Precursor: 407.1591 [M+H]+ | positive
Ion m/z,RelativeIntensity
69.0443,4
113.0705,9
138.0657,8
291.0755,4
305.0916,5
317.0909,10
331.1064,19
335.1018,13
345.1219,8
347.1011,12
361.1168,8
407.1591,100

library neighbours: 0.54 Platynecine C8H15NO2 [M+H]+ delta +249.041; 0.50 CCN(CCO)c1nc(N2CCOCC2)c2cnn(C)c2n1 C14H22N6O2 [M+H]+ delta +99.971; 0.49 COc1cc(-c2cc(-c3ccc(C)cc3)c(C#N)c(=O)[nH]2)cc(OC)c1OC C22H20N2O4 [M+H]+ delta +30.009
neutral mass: 406.1520
formula: C18H23ClN6O3
fragments: 361.1168 C16H18ClN6O2+, 347.1011 C15H16ClN6O2+, 345.1219 C16H18ClN6O+, 335.1018 C14H16ClN6O2+, 331.1064 C15H16ClN6O+, 317.0909 C14H14ClN6O+, 305.0916 C13H14ClN6O+, 291.0755 C12H12ClN6O+
groups: methoxy; aniline nitrogen; benzene ring; morpholine; aryl chloride
smiles: c1(Cl)ccc(OC)c(Nc2nc(N3CCOCC3)nc(N3CCOCC3)n2)c1
instrument: Orbitrap ID-X
collision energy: stepped or merged NCE 20/60
